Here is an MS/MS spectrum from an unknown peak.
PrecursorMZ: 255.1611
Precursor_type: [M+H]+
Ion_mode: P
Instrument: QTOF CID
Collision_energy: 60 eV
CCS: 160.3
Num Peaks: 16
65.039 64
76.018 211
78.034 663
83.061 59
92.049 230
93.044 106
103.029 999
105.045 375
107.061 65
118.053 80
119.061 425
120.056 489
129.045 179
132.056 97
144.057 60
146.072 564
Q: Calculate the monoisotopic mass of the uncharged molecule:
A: 254.1531
Q: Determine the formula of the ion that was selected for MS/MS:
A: C15H19N4+
Q: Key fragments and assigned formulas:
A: 146.072 C8H8N3+; 120.056 C6H6N3+; 119.061 C7H7N2+; 105.045 C6H5N2+; 103.029 C6H3N2+; 92.049 C6H6N+; 78.034 C5H4N+; 76.018 C5H2N+
Q: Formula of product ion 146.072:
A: C8H8N3+
Q: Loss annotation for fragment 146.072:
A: C7H11N
Q: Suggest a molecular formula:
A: C15H18N4
Q: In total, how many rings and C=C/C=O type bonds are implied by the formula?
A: 9
Q: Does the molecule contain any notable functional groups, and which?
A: tertiary amine; nitrile; pyridine; piperazine; alkyne
Q: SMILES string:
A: C#CC(C)(C)N1CCN(c2ncccc2C#N)CC1
